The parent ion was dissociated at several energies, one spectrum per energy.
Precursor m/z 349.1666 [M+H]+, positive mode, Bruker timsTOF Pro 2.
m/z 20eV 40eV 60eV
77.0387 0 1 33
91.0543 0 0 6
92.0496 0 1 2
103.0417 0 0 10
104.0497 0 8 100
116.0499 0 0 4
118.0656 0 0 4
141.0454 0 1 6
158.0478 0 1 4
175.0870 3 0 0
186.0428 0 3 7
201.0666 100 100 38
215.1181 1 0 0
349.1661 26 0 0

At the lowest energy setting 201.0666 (C11H9N2O2+) is the base peak; at the highest, 104.0497 (C7H6N+) is.
fragments	201.0666 C11H9N2O2+; 104.0497 C7H6N+; 77.0387 C6H5+
formula	C20H20N4O2
name	N-cyclopropyl-4-methoxy-1-phenyl-N-[(pyridin-2-yl)methyl]-1H-pyrazole-3-carboxamide
smiles	COc1cn(-c2ccccc2)nc1C(=O)N(Cc1ccccn1)C1CC1
